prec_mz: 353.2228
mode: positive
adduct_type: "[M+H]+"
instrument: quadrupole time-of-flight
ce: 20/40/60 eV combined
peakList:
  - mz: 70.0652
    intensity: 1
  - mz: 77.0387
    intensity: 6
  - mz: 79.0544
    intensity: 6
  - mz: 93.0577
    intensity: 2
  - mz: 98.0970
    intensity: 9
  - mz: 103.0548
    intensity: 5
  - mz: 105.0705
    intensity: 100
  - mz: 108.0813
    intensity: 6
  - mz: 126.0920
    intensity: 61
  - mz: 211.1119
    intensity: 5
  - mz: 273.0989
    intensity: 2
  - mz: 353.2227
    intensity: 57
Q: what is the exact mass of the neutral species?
352.2151
Annotated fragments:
126.0920 C7H12NO+, 105.0705 C8H9+, 98.0970 C6H12N+, 79.0544 C6H7+, 77.0387 C6H5+
What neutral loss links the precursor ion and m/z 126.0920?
C15H17NO
Provide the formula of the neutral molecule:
C22H28N2O2
Structural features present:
amide, tertiary amine, benzene ring, piperidine
Proposed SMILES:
Cc1cccc(COc2ccc(CNC(=O)C3CCN(C)CC3)cc2)c1
